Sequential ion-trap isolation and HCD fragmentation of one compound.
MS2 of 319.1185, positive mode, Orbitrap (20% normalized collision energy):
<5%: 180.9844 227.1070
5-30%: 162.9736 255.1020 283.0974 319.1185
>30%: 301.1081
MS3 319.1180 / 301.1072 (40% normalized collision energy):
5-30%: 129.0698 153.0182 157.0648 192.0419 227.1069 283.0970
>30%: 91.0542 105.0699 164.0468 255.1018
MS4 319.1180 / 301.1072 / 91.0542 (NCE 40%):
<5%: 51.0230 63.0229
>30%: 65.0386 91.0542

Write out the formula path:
C17H19O6+, minus H2O gives C17H17O5+, minus C10H10O5 gives C7H7+
Precursor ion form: [M+H]+. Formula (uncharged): C17H18O6. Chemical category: Pyrans / Pyranones and derivatives. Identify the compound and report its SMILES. C1(O)c2c(oc(CCc3ccccc3)cc2=O)C(O)C(O)C1O. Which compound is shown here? Agarotetrol. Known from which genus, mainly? Aquilaria.
